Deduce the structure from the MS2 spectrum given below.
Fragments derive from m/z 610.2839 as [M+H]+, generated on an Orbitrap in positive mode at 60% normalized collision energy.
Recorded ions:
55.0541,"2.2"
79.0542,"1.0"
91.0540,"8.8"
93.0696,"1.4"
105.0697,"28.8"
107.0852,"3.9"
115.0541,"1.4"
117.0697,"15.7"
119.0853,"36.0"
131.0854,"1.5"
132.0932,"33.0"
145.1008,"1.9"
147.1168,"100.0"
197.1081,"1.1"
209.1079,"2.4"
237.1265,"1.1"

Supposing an [M+H]+ ion, M works out to 610.2839 - 1.0073 = 609.2766 Da.
Accurate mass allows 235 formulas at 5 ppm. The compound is C35H39N5O3S (-1.2 ppm, 19 rings plus double bonds).
Candidate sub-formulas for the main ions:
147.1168 C11H15+, loss of C24H25N5O3S
132.0932 C10H12+, loss of C25H28N5O3S
119.0853 C9H11+, loss of C26H29N5O3S
117.0697 C9H9+, loss of C26H31N5O3S
107.0852 C8H11+, loss of C27H29N5O3S
105.0697 C8H9+, loss of C27H31N5O3S
91.0540 C7H7+, loss of C28H33N5O3S; benzyl/tropylium
Putative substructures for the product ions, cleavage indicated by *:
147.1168 *Cc1ccc(C(C)(C)C)cc1
132.0932 *c1ccc(C(C)(C)C)cc1
107.0852 *CCc1ccc(*)cc1
105.0697 *CCc1ccc(*)cc1
Solution: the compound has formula C35H39N5O3S and SMILES CCn1c(CCCc2ccc(-c3ccc(NS(=O)(=O)c4ccccc4)cn3)cc2)nn(Cc2ccc(C(C)(C)C)cc2)c1=O.
